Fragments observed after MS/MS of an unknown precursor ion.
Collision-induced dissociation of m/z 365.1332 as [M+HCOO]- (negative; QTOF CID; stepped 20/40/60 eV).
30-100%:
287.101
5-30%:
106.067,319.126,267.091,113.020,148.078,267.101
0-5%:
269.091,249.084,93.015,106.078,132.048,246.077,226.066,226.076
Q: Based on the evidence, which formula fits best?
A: C17H18F2N2O2
Q: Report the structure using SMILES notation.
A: COCC(NC(=O)c1[nH]ccc1C1CC1)c1ccc(F)c(F)c1
Q: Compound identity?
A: 3-cyclopropyl-N-[1-(3,4-difluorophenyl)-2-methoxyethyl]-1H-pyrrole-2-carboxamide
